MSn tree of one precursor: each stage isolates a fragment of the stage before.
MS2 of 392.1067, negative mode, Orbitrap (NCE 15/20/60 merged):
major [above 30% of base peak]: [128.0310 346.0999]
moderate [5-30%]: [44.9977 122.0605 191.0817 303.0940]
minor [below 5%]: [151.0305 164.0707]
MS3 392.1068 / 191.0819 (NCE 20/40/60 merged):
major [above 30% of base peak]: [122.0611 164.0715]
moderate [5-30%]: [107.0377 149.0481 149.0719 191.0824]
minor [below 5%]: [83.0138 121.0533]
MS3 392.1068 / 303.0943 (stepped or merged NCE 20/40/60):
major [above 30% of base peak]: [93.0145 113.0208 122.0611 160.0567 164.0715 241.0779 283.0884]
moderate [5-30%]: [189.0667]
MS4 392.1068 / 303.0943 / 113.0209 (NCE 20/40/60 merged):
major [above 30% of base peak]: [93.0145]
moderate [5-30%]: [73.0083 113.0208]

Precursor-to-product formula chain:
C18H16F2N3O5-, minus C8H5F2NO3 gives C10H11N2O2-
adduct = [M+HCOO]-
formula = C17H15F2N3O3
smiles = Cc1noc(C)c1-c1ccc(CNC(=O)Nc2c(F)cccc2F)o1
